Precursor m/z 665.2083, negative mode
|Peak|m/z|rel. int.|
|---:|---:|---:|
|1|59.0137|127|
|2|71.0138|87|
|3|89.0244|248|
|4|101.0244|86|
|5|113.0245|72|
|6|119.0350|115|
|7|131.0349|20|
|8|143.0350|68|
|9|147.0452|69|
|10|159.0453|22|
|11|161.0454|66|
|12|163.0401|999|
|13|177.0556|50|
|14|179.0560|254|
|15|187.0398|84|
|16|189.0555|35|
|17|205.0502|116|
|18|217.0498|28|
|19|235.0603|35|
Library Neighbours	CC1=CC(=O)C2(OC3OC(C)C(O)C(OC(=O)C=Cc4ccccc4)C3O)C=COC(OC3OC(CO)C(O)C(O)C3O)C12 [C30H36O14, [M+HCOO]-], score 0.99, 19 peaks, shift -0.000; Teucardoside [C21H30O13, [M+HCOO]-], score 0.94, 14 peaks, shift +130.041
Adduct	[M+HCOO]-
Formula	C30H36O14
Fragments	205.0502 C11H9O4-; 179.0560 C6H11O6-; 163.0401 C9H7O3-; 89.0244 C3H5O3-; 59.0137 C2H3O2-
Diagnostic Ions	113.0245 = hexuronic-acid or hexose ring fragment; 59.0137 = acetate or sugar cross-ring ion
Rdbe	13
Smiles	CC1=CC(=O)C2(OC3OC(C)C(O)C(O)C3OC(=O)C=Cc3ccccc3)C=COC(OC3OC(CO)C(O)C(O)C3O)C12
Instrument	Orbitrap ID-X
Collision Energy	NCE 20
